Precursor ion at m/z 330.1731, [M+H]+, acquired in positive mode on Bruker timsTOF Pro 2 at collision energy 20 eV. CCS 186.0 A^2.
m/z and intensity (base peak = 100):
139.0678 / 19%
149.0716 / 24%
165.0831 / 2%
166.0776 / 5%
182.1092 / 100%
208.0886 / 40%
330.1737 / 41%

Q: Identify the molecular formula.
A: C17H20FN5O
Q: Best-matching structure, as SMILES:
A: C1CN(c2ncccc2F)CCN1C(=O)NCc1ccncc1C
